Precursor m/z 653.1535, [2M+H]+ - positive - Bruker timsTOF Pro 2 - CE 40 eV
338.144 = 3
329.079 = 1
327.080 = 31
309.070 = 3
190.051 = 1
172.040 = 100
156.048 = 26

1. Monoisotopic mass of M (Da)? 326.0725
2. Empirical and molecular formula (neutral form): C17H14N2O3S
3. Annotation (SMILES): CS(=O)c1cccc(NC(=O)c2c[nH]c3ccccc3c2=O)c1
